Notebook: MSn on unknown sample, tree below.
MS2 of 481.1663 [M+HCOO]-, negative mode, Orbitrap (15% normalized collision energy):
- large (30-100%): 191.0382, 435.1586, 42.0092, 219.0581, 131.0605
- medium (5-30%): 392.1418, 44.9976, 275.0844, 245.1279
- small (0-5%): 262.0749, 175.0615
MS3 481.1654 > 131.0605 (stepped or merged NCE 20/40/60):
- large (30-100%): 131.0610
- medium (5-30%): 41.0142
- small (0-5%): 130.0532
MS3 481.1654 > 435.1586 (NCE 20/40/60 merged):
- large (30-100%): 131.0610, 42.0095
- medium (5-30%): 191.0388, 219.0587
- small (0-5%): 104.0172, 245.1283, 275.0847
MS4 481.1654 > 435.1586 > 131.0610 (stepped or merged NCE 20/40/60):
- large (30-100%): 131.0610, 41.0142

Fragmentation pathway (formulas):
C23H25N6O4S- -(CH2O2)-> C22H23N6O2S-
Neutral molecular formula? C22H24N6O2S. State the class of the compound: Tetrazoles. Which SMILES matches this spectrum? COc1ccc2c(CCNC(=O)C(C)Sc3nnnn3-c3cccc(C)c3)c[nH]c2c1.
